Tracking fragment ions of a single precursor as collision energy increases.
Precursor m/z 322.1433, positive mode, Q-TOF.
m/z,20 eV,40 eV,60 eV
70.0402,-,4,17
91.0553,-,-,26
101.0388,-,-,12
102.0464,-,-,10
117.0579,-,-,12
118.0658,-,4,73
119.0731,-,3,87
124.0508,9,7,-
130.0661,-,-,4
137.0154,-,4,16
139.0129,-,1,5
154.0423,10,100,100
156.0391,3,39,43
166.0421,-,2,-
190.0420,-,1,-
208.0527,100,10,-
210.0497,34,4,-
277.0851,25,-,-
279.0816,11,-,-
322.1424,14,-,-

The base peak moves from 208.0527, C11H11ClNO+, at the lowest energy to 154.0423, C8H9ClN+, at the highest.
adduct: [M+H]+
formula: C15H20ClN5O
smiles: CN(C)C(CNC(=O)CCn1cncn1)c1ccccc1Cl
